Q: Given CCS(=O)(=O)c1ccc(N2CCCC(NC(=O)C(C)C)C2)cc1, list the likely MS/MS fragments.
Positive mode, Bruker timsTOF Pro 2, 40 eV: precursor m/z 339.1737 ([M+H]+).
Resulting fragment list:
  (252.1055 100) C13H18NO2S+
  (159.1045 75) C11H13N+
  (224.0743 44) C11H14NO2S+
  (154.1229 16) C9H16NO+
  (158.0965 9) C11H12N+
  (84.0807 9) C5H10N+
  (131.0730 8) C9H9N+
  (254.1048 8)
  (198.0592 7) C9H12NO2S+
  (216.0845 6) C13H14NS+
  (130.0658 3) C9H8N+
  (226.0725 3)
Ion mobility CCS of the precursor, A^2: 187.4
